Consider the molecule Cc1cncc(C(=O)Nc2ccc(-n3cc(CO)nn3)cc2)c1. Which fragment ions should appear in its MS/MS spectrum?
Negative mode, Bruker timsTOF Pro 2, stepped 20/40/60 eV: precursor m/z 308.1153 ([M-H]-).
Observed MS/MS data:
92.051;26.5 105.047;2.1 133.041;12.7 143.024;3.8 144.045;5.0 157.041;43.4
159.057;6.7 160.065;2.7 169.040;2.5 187.052;49.3 236.083;10.7 250.099;51.1
252.114;4.9 262.099;5.4 280.109;74.0 308.116;100.0
